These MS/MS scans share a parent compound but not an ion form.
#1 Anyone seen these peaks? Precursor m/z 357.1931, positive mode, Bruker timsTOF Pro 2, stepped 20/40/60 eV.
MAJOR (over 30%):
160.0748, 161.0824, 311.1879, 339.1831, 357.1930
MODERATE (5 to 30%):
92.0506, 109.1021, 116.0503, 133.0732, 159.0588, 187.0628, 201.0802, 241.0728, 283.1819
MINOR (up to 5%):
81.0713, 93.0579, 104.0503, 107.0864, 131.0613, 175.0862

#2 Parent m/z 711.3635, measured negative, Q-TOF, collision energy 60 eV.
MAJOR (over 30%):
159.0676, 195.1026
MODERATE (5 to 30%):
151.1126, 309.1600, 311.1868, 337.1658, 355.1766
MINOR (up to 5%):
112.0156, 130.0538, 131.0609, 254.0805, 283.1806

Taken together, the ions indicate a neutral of 356.1858 from 357.1931 as [M+H]+, 356.1854 from 711.3635 as [2M-H]-.
- State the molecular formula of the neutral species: C19H24N4O3
- Major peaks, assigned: from the [2M-H]- precursor, 355.1766 C19H23N4O3-, 195.1026 C11H15O3-, 159.0676 C8H7N4-, 151.1126 C10H15O-
- Report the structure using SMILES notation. CC(CC(=O)O)(C(=O)Nc1cccc(-n2ccnn2)c1)C1CCCCC1
- Best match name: 3-cyclohexyl-3-methyl-3-{[3-(1H-1,2,3-triazol-1-yl)phenyl]carbamoyl}propanoic acid
